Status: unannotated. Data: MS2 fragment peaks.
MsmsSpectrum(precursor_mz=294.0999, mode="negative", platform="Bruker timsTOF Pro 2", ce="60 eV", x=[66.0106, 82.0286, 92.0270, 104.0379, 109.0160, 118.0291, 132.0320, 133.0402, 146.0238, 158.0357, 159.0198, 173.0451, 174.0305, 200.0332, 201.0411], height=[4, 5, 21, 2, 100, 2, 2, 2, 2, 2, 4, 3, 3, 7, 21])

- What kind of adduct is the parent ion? [M-H]-
- Exact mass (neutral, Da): 295.1069
- Parent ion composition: C15H12N5O2-
- What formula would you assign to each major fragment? 201.0411 C9H5N4O2-; 109.0160 C3HN4O-; 66.0106 C2N3-
- What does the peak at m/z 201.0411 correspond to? C9H5N4O2-
- Neutral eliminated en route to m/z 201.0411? C6H7N
- Which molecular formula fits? C15H13N5O2
- How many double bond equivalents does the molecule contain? 12
- Moieties: amide, benzene ring, pyridine
- Translate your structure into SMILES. O=C(Nc1nnc[nH]1)c1cccc(OCc2cccnc2)c1
